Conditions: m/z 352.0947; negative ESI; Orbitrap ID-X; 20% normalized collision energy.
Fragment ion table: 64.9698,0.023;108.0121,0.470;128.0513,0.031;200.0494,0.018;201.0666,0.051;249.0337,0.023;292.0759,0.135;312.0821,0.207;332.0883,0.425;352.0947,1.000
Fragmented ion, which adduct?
[M-H]-
Mass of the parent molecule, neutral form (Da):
353.1021
Which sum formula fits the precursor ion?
C13H17F3N3O3S-
Major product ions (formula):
332.0883 C13H16F2N3O3S-; 312.0821 C13H15FN3O3S-; 292.0759 C13H14N3O3S-; 128.0513 C6H7FNO-; 108.0121 C2H6NO2S-
m/z 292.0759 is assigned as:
C13H14N3O3S-
Which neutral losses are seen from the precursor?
FH (hydrogen fluoride) to 332.0883
Anyone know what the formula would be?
C13H18F3N3O3S
DBE:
5
Substructures:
amide; sulfonamide; pyridine; trifluoromethyl
Compound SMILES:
CCC(CC(F)(F)F)C(=O)Nc1ccc(S(=O)(=O)N(C)C)cn1
